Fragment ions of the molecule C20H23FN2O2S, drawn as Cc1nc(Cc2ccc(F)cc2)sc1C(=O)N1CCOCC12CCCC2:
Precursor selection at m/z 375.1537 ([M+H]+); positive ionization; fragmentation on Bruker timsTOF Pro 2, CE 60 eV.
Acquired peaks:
strong (>30%): 109.0455 [C7H6F+] 112.0224
medium (5-30%): 70.9951 72.0031 79.0547 [C6H7+] 81.0701 [C6H9+] 125.0302 140.0171 153.0180 207.0513 [C11H10FNS+] 221.0679 234.0397 [C12H9FNOS+]
